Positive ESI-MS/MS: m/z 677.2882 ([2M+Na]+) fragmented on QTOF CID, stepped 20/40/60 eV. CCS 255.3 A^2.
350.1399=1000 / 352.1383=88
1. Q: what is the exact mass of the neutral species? 327.1504
2. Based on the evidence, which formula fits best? C16H25NO4S
3. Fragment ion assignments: 350.1399 C16H25NNaO4S+
